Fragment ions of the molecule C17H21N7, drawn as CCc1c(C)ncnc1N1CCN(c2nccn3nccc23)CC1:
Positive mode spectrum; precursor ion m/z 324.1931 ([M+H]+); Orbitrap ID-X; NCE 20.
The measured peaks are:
large: 324.193
medium: 187.098 164.118
small: 161.082
